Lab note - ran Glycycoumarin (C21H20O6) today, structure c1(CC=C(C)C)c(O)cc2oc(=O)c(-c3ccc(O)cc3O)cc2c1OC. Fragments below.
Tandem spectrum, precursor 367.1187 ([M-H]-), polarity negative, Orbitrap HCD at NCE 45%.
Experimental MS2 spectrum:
TALL, 30-100%: 297.0391, 309.0392
MEDIUM, 5-30%: 148.0161, 203.0706, 256.0367, 284.0315, 337.0704
SHORT, 0-5%: 253.0495
